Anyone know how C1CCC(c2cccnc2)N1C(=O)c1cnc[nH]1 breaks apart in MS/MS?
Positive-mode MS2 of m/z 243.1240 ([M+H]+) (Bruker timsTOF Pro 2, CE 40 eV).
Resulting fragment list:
{"peak_list": [[149.1085, 287], [132.0814, 536], [130.0657, 613], [120.0812, 205], [117.0579, 396], [115.0551, 185], [95.0248, 1000], [80.0504, 90]]}
